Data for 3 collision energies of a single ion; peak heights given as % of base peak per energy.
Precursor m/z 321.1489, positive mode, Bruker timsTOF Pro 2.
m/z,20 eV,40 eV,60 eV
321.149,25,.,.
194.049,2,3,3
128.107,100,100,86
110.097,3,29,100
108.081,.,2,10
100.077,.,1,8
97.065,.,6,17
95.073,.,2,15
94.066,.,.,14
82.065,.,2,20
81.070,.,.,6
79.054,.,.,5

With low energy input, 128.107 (C7H14NO+) is the prominent product ion; with high energy input, 110.097 (C7H12N+) is.
What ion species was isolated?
[M+H]+
Which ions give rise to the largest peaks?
128.107 C7H14NO+; 110.097 C7H12N+; 108.081 C7H10N+; 97.065 C6H9O+; 95.073 C6H9N+; 94.066 C6H8N+; 82.065 C5H8N+
Assigned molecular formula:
C16H21ClN4O
Any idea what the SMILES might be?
Cn1c(CN2CCCC(O)CC2)nnc1-c1ccc(Cl)cc1
Library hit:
1-{[5-(4-chlorophenyl)-4-methyl-4H-1,2,4-triazol-3-yl]methyl}azepan-4-ol
